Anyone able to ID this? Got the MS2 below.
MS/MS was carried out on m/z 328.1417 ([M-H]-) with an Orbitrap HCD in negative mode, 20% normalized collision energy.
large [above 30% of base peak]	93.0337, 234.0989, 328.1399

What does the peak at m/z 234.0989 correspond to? C10H12N5O2-. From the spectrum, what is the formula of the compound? C16H19N5O3. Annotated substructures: amide, morpholine, pyrimidine. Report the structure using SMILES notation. Cc1cc(C(=O)N2CCCc3cnc(N4CCOCC4)nc32)no1.
